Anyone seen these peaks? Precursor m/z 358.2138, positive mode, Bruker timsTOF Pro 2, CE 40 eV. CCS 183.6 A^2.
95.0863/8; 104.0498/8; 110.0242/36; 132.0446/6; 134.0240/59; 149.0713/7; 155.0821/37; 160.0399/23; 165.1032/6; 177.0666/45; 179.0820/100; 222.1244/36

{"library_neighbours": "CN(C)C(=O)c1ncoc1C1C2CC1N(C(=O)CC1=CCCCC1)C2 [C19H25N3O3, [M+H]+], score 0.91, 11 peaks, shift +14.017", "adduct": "[M+H]+", "formula": "C20H27N3O3", "fragments": "222.1244 C11H16N3O2+, 179.0820 C9H11N2O2+, 177.0666 C9H9N2O2+, 155.0821 C7H11N2O2+, 134.0240 C7H4NO2+", "smiles": "CN(C)C(=O)c1ncoc1C1C2CC1N(C(=O)CC(C1CC1)C1CC1)C2"}
